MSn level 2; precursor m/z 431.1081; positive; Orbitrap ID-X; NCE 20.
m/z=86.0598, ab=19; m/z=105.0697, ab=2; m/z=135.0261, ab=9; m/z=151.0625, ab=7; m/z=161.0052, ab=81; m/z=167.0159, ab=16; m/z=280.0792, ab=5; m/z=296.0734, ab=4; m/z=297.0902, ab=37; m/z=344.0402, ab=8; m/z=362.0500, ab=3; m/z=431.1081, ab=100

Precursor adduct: [M+H]+. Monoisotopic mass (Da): 430.1021. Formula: C21H22N2O4S2. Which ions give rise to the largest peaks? 297.0902 C13H17N2O4S+, 167.0159 C8H7O2S+, 161.0052 C9H5OS+, 135.0261 C8H7S+, 86.0598 C4H8NO+. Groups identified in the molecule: amide, sulfonamide, benzene ring, morpholine, thiophene. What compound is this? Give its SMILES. O=C(NCCc1ccc(S(=O)(=O)N2CCOCC2)cc1)c1cc2ccccc2s1.
